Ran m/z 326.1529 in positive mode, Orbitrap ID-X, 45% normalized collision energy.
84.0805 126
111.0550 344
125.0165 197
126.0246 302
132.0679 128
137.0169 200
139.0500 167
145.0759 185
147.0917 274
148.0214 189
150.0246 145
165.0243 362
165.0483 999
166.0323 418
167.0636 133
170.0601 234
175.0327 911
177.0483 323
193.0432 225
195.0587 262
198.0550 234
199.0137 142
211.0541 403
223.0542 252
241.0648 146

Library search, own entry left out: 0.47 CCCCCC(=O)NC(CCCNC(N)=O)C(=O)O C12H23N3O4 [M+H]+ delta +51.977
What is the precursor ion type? [M+H]+
Chemical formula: C15H23N3O3S
Assign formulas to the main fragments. 223.0542 C10H11N2O2S+; 211.0541 C9H11N2O2S+; 195.0587 C9H11N2OS+; 177.0483 C9H9N2S+; 175.0327 C9H7N2S+; 165.0483 C8H9N2S+; 147.0917 C9H11N2+; 126.0246 C5H6N2S+
SMILES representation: O=S(=O)(c1cccnc1N1CCC(CO)C1)N1CCCCC1
